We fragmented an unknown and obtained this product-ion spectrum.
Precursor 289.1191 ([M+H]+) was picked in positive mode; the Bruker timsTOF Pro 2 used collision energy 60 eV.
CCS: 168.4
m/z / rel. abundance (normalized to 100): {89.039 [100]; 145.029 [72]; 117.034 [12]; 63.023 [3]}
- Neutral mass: 288.1110
- Precursor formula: C15H17N2O4+
- Annotate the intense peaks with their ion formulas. 145.029 C9H5O2+; 117.034 C8H5O+; 89.039 C7H5+
- Identify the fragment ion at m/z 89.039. C7H5+
- The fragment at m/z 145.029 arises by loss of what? C6H12N2O2
- Molecular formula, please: C15H16N2O4
- How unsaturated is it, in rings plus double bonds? 9
- Which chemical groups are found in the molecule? amide, alcohol, benzene ring, piperazine, furan
- Which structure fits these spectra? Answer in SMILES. c1ccc2c(C(=O)N3CCN(C(=O)CO)CC3)coc2c1
